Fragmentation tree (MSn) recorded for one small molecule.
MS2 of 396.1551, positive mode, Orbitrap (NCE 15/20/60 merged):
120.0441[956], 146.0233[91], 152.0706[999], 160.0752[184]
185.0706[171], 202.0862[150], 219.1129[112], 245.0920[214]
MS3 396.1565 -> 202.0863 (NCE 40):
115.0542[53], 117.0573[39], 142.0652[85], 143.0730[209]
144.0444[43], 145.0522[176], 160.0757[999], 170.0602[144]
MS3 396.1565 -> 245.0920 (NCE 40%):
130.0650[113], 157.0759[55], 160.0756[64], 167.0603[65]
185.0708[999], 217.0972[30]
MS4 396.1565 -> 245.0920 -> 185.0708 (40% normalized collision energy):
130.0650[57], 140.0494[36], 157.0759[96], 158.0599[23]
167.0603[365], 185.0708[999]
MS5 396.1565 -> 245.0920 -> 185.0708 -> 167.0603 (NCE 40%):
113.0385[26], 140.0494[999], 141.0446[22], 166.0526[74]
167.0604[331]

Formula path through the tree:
C21H22N3O5+ -(C9H10N2O3)-> C12H12NO2+
C21H22N3O5+ -(C8H9NO2)-> C13H13N2O3+ -(C2H4O2)-> C11H9N2O+ -(H2O)-> C11H7N2+
Which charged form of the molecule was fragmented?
[M+H]+
Determine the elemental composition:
C21H21N3O5
Tentative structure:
COC(=O)c1ccccc1NC(=O)NC(Cc1c[nH]c2ccccc12)C(=O)OC
